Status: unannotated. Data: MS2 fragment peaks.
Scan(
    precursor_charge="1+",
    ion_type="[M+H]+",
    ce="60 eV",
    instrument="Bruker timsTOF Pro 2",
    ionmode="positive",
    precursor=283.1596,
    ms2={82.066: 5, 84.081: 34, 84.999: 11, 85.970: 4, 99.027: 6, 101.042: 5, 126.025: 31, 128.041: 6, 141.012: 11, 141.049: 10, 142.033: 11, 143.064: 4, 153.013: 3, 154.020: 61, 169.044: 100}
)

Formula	C13H22N4OS
Smiles	CCc1nc(NC(=O)N2CCCC2CNC)sc1C
